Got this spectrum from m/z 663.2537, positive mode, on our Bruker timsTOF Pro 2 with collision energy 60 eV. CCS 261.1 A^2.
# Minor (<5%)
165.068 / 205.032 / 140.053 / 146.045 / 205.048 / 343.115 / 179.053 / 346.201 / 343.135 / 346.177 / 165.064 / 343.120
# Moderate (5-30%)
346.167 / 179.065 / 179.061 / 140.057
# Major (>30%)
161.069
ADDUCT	[2M+Na]+
FORMULA	C15H20N4O2S
SMILES	CCc1nc(C(C)NC(=O)Nc2nc(C)ccc2OC)cs1
